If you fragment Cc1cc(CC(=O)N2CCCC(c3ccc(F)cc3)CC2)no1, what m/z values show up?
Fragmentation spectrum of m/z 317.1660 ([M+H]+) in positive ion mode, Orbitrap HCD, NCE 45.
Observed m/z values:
dominant (over 30%)	109.0446	114.0548	194.1342
intermediate (5 to 30%)	44.0493	96.0441	98.0962	123.0602	124.0391	135.0603	149.0761
minor (up to 5%)	43.0177	55.0540	81.0696	147.0605	164.0871	175.0918	178.1030	220.1136
